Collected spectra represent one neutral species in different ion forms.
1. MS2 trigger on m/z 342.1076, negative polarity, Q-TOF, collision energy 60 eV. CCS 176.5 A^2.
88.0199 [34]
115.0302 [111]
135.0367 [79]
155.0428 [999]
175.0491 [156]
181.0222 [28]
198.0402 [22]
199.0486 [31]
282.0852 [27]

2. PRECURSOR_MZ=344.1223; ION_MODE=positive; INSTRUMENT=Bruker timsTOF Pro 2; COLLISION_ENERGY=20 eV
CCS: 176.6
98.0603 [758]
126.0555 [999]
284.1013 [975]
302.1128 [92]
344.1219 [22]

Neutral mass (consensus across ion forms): 343.1149 from 342.1076 as [M-H]-; 343.1150 from 344.1223 as [M+H]+
Elemental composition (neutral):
C15H16F3N3O3
Assign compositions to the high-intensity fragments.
from the [M+H]+ precursor, 302.1128 C13H15F3N3O2+; 284.1013 C13H13F3N3O+; 126.0555 C6H8NO2+; 98.0603 C5H8NO+
Proposed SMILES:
CC(=O)Nc1ccc(C(F)(F)F)cc1NC(=O)CN1CCCC1=O
Name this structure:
N-[2-acetamido-5-(trifluoromethyl)phenyl]-2-(2-oxopyrrolidin-1-yl)acetamide
